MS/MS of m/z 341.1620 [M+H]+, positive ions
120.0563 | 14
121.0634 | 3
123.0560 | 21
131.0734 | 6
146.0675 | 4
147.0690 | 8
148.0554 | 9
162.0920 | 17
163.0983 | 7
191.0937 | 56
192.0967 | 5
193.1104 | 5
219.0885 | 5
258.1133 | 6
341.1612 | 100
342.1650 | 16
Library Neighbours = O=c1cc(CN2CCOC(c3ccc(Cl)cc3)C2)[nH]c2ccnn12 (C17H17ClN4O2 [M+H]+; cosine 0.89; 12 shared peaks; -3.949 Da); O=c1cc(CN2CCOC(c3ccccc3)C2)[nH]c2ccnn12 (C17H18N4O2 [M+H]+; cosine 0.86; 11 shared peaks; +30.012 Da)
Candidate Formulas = C18H20N4O3 (+3.5 ppm), C16H22F2N4S (+4.1 ppm), C13H26F2N4S2 (-5.8 ppm), C15H24N4O3S (-6.4 ppm), C16H30Cl2O3 (-7.3 ppm); 49 CHNOPSFCl formulas within 10 ppm
Formula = C18H20N4O3
Fragments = 191.0937 C9H11N4O+; 162.0920 C10H12NO+; 120.0563 C6H6N3+
Smiles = COc1cccc(C2CN(Cc3cc(=O)n4nccc4[nH]3)CCO2)c1
Instrument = Bruker timsTOF Pro 2
Collision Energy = stepped 20/40/60 eV
